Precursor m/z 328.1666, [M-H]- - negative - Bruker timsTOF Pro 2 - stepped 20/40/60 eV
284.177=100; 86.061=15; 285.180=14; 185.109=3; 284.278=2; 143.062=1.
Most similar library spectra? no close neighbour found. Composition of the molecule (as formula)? C18H23N3O3. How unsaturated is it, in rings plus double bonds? 9. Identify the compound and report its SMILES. CC(C)c1nn(-c2ccccc2)cc1CNC(=O)C(C)(C)C(=O)O.
